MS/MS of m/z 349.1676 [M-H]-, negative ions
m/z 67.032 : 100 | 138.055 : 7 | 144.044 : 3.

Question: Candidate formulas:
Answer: C20H22N4O2 (+1.7 ppm), C10H23FN10OS (-3.5 ppm), C17H28F2O3S (+6.2 ppm), C25H22N2 (-9.8 ppm), C10H26N10S2 (-9.9 ppm); 49 CHNOPSFCl formulas within 10 ppm
Question: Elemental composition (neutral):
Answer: C20H22N4O2
Question: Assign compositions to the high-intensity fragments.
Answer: 138.055 C7H8NO2-, 67.032 C3H3N2-
Question: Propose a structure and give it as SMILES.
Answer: N#Cc1cccc(C2(C(=O)NC3CC(Cn4cccn4)CC3O)CC2)c1
Question: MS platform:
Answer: Bruker timsTOF Pro 2
Question: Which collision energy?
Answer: 60 eV
Question: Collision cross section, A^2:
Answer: 192.0
